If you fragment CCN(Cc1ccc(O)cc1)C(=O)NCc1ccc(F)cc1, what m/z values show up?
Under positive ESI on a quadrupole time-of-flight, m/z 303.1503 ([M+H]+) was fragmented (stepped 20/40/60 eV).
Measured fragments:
low abundance [<5%]: 79.0544 [C6H7+],83.0293
less abundant [5-30%]: 77.0386 [C6H5+],197.1094 [C10H14FN2O+],303.1502 [C17H20FN2O2+]
abundant [>30%]: 107.0494 [C7H7O+],109.0450 [C7H6F+]
Ion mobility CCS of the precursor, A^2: 170.6
